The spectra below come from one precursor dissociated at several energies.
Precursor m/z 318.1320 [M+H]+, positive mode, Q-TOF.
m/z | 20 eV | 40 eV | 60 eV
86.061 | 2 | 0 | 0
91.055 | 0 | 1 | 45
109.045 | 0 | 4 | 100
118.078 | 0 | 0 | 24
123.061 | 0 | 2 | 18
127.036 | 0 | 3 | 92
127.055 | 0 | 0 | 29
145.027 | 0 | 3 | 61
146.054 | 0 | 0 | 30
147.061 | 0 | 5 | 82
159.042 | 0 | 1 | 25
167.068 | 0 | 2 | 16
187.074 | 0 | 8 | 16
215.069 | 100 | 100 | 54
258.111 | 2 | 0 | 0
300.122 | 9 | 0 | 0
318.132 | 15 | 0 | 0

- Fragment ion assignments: 215.069 C11H10F3O+; 187.074 C10H10F3+; 118.078 C9H10+
- Formula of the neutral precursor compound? C15H18F3NO3
- What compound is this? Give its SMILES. CN(CCC(=O)O)C(=O)c1ccc(C(C)(C)C(F)(F)F)cc1
